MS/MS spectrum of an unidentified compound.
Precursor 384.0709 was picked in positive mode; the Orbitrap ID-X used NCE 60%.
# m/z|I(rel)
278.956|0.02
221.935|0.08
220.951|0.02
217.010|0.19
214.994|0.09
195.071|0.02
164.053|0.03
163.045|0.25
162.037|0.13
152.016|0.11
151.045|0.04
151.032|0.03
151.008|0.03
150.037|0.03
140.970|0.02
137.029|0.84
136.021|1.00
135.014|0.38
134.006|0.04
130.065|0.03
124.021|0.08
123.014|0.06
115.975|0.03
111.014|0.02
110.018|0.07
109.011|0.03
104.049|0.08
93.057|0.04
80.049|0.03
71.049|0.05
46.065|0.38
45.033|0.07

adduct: [M+H]+
formula: C12H21N3O5S3
name: Brinzolamide
smiles: CCNC1CN(CCCOC)S(=O)(=O)c2sc(S(N)(=O)=O)cc21
